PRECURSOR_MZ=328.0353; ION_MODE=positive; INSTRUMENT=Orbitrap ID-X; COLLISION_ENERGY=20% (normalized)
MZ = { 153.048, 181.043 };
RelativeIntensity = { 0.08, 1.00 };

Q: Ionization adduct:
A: [M+H]+
Q: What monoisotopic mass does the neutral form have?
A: 327.0282
Q: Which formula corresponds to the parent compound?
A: C11H13N5OS3
Q: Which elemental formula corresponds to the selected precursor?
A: C11H14N5OS3+
Q: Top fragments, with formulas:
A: 181.043 C8H9N2OS+, 153.048 C7H9N2S+
Q: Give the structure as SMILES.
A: CSc1nnc(NC(=O)CSc2nc(C)cc(C)n2)s1
Q: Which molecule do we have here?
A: 2-[(4,6-dimethylpyrimidin-2-yl)sulfanyl]-N-[5-(methylsulfanyl)-1,3,4-thiadiazol-2-yl]acetamide
